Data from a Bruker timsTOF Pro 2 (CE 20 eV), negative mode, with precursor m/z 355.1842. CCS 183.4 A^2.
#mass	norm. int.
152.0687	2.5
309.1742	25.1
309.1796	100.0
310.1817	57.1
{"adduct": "[M+HCOO]-", "candidate_formulas": "C17H24F2N2O (+1.1 ppm), C14H31ClN2OS (+4.6 ppm), C16H29ClF2O (-4.8 ppm), C10H27N6O3P (-7.2 ppm), C14H28F2N2OS (-9.8 ppm); 19 CHNOPSFCl formulas within 10 ppm", "formula": "C17H24F2N2O", "fragments": "309.1796 C17H23F2N2O-", "neutral_losses": "CH2O2 (formic acid from the adduct) to 309.1796", "smiles": "CC(NC(=O)C(N)CC1CCCCC1)c1ccc(F)c(F)c1"}
